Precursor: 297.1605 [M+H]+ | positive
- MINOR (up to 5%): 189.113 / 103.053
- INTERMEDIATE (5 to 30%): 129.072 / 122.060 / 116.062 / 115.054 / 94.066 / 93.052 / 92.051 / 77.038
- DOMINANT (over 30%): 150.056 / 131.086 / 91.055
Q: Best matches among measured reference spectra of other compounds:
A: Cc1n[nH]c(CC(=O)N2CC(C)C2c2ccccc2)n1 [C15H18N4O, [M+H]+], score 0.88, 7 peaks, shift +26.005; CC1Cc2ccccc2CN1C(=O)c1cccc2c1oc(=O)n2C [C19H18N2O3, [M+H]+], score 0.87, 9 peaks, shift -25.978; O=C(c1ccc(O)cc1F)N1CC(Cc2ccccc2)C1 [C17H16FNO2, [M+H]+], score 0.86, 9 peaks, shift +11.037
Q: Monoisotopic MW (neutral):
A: 296.1525
Q: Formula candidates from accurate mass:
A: C11H20N8S (+0.2 ppm), C13H23F3N2S (-0.6 ppm), C18H20N2O2 (+2.5 ppm), C8H21FN8OS (-3.7 ppm), C14H26ClFO3 (-7.5 ppm); 24 CHNOPSFCl formulas within 10 ppm
Q: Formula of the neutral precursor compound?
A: C18H20N2O2
Q: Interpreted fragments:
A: 150.056 C8H8NO2+, 131.086 C10H11+, 91.055 C7H7+
Q: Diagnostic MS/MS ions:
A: 91.055 = benzyl/tropylium, 77.038 = phenyl
Q: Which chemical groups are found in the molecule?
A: amide, benzene ring, pyridine
Q: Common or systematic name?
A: 2-(3-methyl-2-oxo-1,2-dihydropyridin-1-yl)-N-(1,2,3,4-tetrahydronaphthalen-1-yl)acetamide
Q: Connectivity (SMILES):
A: C(C(=O)NC1CCCc2ccccc21)n1cccc(C)c1=O
Q: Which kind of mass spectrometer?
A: Bruker timsTOF Pro 2
Q: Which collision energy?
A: 20/40/60 eV combined
Q: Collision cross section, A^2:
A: 240.7
